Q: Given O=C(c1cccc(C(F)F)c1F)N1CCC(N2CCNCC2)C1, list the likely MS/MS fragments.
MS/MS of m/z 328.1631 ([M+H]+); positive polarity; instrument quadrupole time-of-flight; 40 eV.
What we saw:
strong (>30%): 173.022
medium (5-30%): 242.079 216.063 300.133
weak (<5%): 145.027 87.093
